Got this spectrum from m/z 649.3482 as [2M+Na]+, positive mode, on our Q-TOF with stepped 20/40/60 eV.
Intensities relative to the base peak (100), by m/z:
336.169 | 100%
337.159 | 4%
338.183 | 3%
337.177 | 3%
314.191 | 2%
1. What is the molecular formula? C18H23N3O2
